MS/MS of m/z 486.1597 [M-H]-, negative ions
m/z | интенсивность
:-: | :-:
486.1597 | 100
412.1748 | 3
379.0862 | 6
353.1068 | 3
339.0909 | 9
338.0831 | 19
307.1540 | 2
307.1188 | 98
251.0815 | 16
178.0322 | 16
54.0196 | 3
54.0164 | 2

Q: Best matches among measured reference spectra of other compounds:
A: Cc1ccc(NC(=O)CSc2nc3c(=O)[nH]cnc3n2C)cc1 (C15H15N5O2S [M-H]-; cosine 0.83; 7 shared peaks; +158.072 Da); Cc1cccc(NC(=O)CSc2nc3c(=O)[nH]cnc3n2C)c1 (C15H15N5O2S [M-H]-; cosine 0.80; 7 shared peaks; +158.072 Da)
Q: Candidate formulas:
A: C26H25N5O3S (-1.7 ppm), C20H27ClF5N3O3 (+1.8 ppm), C14H28F2N9O4PS (-4.3 ppm), C15H31Cl2N9O3S (+4.5 ppm); 149 CHNOPSFCl formulas within 5 ppm
Q: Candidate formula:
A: C26H25N5O3S
Q: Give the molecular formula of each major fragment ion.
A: 379.0862 C19H15N4O3S-; 353.1068 C18H17N4O2S-; 339.0909 C17H15N4O2S-; 307.1188 C17H15N4O2-
Q: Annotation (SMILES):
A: COc1ccccc1C(=O)Nc1ccc(-c2nnc(SCC(=O)Nc3ccc(C)cc3)n2C)cc1
Q: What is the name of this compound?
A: 2-methoxy-N-[4-(4-methyl-5-{[2-oxo-2-(4-toluidino)ethyl]sulfanyl}-4H-1,2,4-triazol-3-yl)phenyl]benzamide
Q: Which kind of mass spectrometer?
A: Orbitrap ID-X
Q: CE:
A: NCE 20%
